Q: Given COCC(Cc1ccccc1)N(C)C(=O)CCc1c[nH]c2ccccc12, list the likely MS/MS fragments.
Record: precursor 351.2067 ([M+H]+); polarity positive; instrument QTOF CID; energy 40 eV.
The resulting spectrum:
91.0543: 45,
117.0702: 25,
130.0656: 100,
148.1127: 25,
180.1390: 13,
190.1235: 11
